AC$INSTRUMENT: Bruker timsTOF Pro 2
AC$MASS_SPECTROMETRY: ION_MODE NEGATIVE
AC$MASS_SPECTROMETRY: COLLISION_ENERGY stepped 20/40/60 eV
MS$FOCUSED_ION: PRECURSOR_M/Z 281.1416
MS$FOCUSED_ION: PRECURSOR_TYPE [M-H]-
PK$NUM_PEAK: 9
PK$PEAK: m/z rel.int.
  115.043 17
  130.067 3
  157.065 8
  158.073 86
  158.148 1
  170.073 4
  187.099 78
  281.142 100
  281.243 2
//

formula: C16H18N4O
smiles: O=C(NCCc1nc(-c2ccccc2)n[nH]1)C1CC=CC1
name: N-[2-(3-phenyl-1H-1,2,4-triazol-5-yl)ethyl]cyclopent-3-ene-1-carboxamide
